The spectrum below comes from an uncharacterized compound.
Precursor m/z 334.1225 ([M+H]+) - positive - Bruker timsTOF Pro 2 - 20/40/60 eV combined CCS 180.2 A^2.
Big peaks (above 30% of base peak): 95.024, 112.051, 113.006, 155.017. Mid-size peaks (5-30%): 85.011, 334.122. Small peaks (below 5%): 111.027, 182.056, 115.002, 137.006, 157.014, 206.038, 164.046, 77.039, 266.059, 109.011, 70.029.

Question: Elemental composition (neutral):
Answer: C16H19N3O3S
Question: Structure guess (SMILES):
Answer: O=C(O)CC(NC(=O)c1ccnn1C1CCCC1)c1cccs1
Question: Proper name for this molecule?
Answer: 3-[(1-cyclopentyl-1H-pyrazol-5-yl)formamido]-3-(thiophen-2-yl)propanoic acid
